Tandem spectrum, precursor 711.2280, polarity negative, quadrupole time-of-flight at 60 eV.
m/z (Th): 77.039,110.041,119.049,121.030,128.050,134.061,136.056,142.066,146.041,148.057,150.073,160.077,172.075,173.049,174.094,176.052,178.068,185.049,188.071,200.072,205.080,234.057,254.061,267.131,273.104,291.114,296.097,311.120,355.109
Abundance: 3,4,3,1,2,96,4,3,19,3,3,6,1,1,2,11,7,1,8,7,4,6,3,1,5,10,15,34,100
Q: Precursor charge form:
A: [2M-H]-
Q: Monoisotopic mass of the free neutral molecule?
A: 356.1172
Q: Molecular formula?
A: C19H17FN2O4
Q: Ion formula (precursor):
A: C38H33F2N4O8-
Q: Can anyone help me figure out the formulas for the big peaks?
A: 311.120 C18H16FN2O2-, 291.114 C18H15N2O2-, 188.071 C11H10NO2-, 178.068 C10H9FNO-, 176.052 C10H7FNO-, 160.077 C10H10NO-, 146.041 C9H5FN-, 134.061 C8H8NO-
Q: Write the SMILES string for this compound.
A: CN(C(=O)c1cccc(C(=O)O)c1)C1CCN(c2ccccc2F)C1=O
